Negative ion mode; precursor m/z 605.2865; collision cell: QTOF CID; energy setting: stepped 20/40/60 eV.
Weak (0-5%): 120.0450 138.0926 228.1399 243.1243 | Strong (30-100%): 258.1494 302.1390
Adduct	[2M-H]-
Formula	C17H21NO4
Smiles	COc1cc(CNC(=O)C2CC3CCC2C3)ccc1C(=O)O
